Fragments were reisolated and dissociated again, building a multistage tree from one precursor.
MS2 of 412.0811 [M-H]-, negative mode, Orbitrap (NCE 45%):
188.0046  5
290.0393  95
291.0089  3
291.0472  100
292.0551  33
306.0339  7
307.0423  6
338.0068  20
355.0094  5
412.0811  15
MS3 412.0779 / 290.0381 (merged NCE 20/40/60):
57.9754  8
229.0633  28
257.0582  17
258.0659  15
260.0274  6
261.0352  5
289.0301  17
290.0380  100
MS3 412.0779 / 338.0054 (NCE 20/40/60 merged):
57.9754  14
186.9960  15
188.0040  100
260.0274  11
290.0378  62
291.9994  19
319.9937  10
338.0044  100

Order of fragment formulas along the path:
C20H18N3O3S2-, minus C4H10O2S gives C16H8N3OS-
C20H18N3O3S2-, minus C4H10O gives C16H8N3O2S2-
Question: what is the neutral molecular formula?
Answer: C20H19N3O3S2
Question: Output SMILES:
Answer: CC(C)(C)S(=O)(=O)c1cc2c(Nc3ccc4scnc4c3)ccnc2cc1O
